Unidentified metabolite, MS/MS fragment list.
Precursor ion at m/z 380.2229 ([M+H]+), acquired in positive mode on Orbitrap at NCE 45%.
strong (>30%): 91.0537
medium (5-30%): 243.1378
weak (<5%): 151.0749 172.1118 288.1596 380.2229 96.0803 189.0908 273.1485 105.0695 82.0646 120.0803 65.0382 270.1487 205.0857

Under [M+H]+, neutral M equals 380.2229 - 1.0073 = 379.2156 Da.
For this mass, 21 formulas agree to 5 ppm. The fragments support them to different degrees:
C21H30FNO4 -0.7 ppm, 99%
C24H29NO3 +2.3 ppm, 100%
C14H30FN7O2S -2.5 ppm, 97%
C15H34N5O2PS -3.8 ppm, 97%
C19H30ClN5O +4.6 ppm, 100%
Coverage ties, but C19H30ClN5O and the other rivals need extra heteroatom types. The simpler C24H29NO3 is right (+2.3 ppm; RDBE 11).
Formulas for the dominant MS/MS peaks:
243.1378 C16H19O2+, loss of C8H11NO
151.0749 C9H11O2+, loss of C15H19NO
91.0537 C7H7+, loss of C17H23NO3; benzyl/tropylium
Product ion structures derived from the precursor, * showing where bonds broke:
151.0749 *Cc1cc(OC)c(OC)cc1*
91.0537 *Cc1ccccc1
Annotated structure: donepezil (C24H29NO3), c1cccc(CN2CCC(CC3Cc4cc(OC)c(OC)cc4C3=O)CC2)c1
